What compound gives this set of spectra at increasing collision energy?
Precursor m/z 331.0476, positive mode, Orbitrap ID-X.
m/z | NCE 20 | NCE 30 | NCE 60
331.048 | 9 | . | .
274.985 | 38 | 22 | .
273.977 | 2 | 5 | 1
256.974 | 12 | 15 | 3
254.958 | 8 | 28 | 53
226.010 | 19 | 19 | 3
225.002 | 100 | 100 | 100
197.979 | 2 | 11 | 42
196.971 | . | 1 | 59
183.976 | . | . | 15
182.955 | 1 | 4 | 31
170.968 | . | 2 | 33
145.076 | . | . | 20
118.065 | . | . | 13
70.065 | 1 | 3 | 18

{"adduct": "[M+H]+", "fragments": "274.985 C9H12BrN2OS+, 256.974 C9H10BrN2S+, 254.958 C9H8BrN2S+, 226.010 C9H11BrN2+, 225.002 C9H10BrN2+, 197.979 C7H7BrN2+, 196.971 C7H6BrN2+, 183.976 C7H7BrN+", "formula": "C13H19BrN2OS", "smiles": "CC(C)(C)[S+]([O-])N1CCCC1c1cncc(Br)c1"}
